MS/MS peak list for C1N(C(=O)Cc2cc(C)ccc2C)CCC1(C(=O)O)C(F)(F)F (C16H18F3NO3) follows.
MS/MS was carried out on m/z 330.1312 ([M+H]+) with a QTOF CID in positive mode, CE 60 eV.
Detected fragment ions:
s (above 30% of base peak): 91.0548 [C7H7+] 119.0863 | m (5-30%): 77.0395 103.0548 [C8H7+] 104.0625 [C8H8+] 115.0548 117.0705 146.0421
